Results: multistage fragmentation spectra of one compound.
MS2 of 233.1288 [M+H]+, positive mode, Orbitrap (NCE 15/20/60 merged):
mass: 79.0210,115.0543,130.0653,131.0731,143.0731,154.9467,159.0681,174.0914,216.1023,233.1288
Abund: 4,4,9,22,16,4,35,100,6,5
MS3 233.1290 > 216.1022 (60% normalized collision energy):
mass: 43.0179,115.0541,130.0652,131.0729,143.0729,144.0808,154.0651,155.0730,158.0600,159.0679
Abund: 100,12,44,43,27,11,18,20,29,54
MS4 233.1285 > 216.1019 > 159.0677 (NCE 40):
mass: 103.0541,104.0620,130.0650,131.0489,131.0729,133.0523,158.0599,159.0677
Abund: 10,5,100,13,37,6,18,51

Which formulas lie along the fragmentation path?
C13H17N2O2+ -(H3N)-> C13H14NO2+ -(C3H5O)-> C10H9NO+
Top-ranked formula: C13H16N2O2. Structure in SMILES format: COc1ccc2[nH]cc(CCNC(C)=O)c2c1. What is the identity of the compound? Melatonin.
